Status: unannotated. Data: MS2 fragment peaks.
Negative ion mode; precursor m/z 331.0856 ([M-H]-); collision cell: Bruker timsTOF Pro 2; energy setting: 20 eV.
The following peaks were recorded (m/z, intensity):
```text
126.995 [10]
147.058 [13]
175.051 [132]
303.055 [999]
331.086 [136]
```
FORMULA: C17H17ClN2O3
GROUPS: amide; benzene ring; aryl chloride
SMILES: CCOc1cc(Cl)ccc1C(=O)NCc1cccc(C(N)=O)c1
